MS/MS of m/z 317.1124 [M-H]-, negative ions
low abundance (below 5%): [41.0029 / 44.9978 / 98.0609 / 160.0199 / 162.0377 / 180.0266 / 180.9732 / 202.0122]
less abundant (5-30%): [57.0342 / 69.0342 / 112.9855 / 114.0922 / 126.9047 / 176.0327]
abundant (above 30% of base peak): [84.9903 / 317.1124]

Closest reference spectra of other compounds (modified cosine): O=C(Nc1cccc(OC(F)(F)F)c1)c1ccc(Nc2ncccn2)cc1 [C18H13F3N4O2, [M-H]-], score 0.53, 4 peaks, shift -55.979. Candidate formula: C14H17F3N2O3. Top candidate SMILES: CC1(O)CCN(C(=O)Nc2ccc(OC(F)(F)F)cc2)CC1. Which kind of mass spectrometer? Orbitrap ID-X. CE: merged NCE 20/45/60.
